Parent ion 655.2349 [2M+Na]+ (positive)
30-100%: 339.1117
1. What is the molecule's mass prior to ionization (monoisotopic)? 316.1223
2. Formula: C17H17FN2O3
3. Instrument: Bruker timsTOF Pro 2
4. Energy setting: 60 eV
5. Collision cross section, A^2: 243.0
